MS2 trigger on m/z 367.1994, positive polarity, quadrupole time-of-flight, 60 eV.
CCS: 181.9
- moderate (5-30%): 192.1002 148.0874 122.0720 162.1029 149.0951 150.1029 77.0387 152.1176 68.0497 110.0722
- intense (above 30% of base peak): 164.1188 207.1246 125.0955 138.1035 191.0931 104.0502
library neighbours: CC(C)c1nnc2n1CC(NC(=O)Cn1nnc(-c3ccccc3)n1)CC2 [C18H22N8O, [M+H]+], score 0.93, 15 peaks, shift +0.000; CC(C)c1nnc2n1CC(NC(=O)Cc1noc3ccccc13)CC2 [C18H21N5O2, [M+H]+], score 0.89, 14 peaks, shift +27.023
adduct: [M+H]+
candidate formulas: C18H22N8O (+1.3 ppm), C12H27ClN8O3 (+7.3 ppm), C9H25F3N8O4 (-8.1 ppm), C15H32ClN4O2P (-8.2 ppm), C16H30O9 (+8.6 ppm); 50 CHNOPSFCl formulas within 10 ppm
formula: C18H22N8O
fragments: 207.1246 C10H15N4O+, 191.0931 C9H11N4O+, 164.1188 C9H14N3+, 148.0874 C8H10N3+, 138.1035 C7H12N3+
smiles: C(C)(C)c1nc2n(n1)CC(NC(=O)Cn1nnc(-c3ccccc3)n1)CC2
